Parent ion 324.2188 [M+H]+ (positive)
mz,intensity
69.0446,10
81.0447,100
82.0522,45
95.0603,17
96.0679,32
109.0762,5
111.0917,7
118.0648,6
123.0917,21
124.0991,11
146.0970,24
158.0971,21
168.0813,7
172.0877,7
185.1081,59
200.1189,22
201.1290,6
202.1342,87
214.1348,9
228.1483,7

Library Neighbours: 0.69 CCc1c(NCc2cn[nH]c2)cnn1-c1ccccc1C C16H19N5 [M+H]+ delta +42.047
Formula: C19H25N5
Fragments: 202.1342 C12H16N3+, 185.1081 C12H13N2+, 96.0679 C5H8N2+, 82.0522 C4H6N2+, 81.0447 C4H5N2+
Smiles: CCc1c(NCc2cncn2C(C)C)cnn1-c1ccccc1C
Name: 5-ethyl-1-(2-methylphenyl)-N-{[1-(propan-2-yl)-1H-imidazol-5-yl]methyl}-1H-pyrazol-4-amine
Instrument: Bruker timsTOF Pro 2
Collision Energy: 40 eV
Ccs: 183.4
